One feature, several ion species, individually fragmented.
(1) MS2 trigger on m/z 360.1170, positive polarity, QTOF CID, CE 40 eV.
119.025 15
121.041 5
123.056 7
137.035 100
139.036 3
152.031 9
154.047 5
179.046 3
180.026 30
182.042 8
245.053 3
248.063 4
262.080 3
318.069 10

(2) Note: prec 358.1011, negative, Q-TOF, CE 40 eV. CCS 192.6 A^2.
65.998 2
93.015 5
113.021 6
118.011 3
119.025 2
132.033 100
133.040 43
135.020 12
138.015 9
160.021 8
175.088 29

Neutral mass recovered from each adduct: 359.1097 from 360.1170 as [M+H]+, 359.1084 from 358.1011 as [M-H]-.
1. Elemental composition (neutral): C18H15F2N3O3
2. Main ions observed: from the [M-H]- precursor, 160.021 C9H3FNO-, 135.020 C6H3N2O2-, 133.040 C7H5N2O-, 113.021 C6H3F2-
3. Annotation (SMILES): CC(C)Oc1ccc(NC(=O)c2cc(-c3c(F)cccc3F)no2)cn1
4. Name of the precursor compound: 3-(2,6-difluorophenyl)-N-[6-(propan-2-yloxy)pyridin-3-yl]-1,2-oxazole-5-carboxamide
